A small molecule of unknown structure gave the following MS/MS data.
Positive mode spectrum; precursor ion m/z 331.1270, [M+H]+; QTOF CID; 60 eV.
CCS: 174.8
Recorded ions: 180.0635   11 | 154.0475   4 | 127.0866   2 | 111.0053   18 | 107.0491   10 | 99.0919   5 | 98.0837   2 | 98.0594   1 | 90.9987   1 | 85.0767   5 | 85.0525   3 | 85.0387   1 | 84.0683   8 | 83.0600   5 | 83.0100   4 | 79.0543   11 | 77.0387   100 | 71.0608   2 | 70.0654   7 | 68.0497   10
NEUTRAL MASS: 330.1191
DIAGNOSTIC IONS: 77.0387 = phenyl
FORMULA: C15H17F3N2O3
RDBE: 7
SMILES: O=C(COc1ccccc1)N1CCN(C(=O)CC(F)(F)F)CC1
